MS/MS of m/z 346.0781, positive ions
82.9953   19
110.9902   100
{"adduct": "[M+H]+", "formula": "C17H16ClN3OS", "groups": "amide, aniline nitrogen, nitrile, benzene ring, thiophene, aryl chloride", "smiles": "c1(N2CCCN(C(=O)c3ccsc3)CC2)ccc(C#N)c(Cl)c1", "instrument": "Bruker timsTOF Pro 2", "collision_energy": "60 eV", "ccs": "173.8"}
